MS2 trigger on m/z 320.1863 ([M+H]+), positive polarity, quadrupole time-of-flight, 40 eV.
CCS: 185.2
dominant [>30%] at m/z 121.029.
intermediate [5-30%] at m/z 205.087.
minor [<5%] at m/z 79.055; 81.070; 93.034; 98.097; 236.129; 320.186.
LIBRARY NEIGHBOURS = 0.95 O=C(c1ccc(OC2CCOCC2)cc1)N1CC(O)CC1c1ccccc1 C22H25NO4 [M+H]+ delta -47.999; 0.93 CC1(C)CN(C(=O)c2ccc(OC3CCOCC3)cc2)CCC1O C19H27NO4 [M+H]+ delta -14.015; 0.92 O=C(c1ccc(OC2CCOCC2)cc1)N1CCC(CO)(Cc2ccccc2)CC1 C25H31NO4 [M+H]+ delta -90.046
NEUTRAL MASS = 319.1784
FORMULA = C18H25NO4
SMILES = c1(OC2CCOCC2)ccc(C(=O)N2CCC(O)C2(C)C)cc1
